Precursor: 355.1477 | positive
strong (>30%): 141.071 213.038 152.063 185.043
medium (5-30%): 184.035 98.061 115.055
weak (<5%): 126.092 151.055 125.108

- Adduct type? [M+H]+
- How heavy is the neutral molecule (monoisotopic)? 354.1402
- Candidate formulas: C20H22N2O2S (+0.6 ppm), C15H25F2O5P (-1.0 ppm), C11H23ClN6O5 (-4.0 ppm), C22H23ClO2 (+5.0 ppm), C20H19FN2O3 (+6.9 ppm); 76 CHNOPSFCl formulas within 10 ppm
- Molecular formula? C20H22N2O2S
- Putative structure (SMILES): c12ccccc1-c1sc(C(=O)NCCCN3CCCC3=O)cc1CC2
- Instrument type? Bruker timsTOF Pro 2
- CE: 60 eV
- CCS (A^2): 189.8
